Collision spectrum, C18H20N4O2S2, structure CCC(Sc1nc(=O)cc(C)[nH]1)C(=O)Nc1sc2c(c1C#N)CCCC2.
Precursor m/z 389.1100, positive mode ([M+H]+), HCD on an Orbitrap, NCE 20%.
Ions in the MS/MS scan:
above 30% of base peak | 211.0538, 247.0903, 344.0523, 372.0835
5-30% | 179.0639, 183.0590, 343.0444, 389.1096
